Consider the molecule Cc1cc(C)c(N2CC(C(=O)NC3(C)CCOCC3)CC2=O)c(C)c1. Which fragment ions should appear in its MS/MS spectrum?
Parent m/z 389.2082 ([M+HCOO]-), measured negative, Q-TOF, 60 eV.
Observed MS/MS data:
97.016 ... 5, 98.024 ... 40, 134.096 ... 6, 168.103 ... 100, 170.100 ... 4, 182.118 ... 3, 188.108 ... 2, 196.098 ... 60, 200.108 ... 3, 202.124 ... 5, 216.102 ... 6
Ion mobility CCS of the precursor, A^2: 200.9
